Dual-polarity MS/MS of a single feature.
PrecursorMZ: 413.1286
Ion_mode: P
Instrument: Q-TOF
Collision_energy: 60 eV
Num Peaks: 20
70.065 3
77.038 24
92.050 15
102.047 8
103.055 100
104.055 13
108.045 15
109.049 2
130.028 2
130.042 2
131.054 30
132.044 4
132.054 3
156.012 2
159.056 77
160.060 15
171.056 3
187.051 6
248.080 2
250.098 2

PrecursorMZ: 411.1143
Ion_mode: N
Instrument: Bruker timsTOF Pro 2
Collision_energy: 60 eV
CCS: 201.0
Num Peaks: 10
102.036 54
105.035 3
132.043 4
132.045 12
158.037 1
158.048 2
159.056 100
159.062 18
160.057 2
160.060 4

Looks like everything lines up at 412.1213 from 413.1286 as [M+H]+, 412.1216 from 411.1143 as [M-H]- neutral.
{"formula": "C20H20N4O4S", "fragments": "from the [M-H]- precursor, 159.056 C9H7N2O-; 132.045 C8H6NO-; 105.035 C7H5O-; 102.036 C7H4N-", "smiles": "O=C(Cc1n[nH]c(=O)c2ccccc12)Nc1ccc(S(=O)(=O)N2CCCC2)cc1"}
